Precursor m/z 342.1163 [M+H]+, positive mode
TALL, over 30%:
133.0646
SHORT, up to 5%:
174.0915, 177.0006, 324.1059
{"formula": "C19H19NO3S", "fragments": "133.0646 C9H9O+", "groups": "amide, alcohol, benzene ring, furan, thiophene", "smiles": "Cc1ccc(C(=O)NCC(O)c2cc(-c3ccco3)cs2)c(C)c1", "instrument": "Orbitrap ID-X", "collision_energy": "30% (normalized)"}
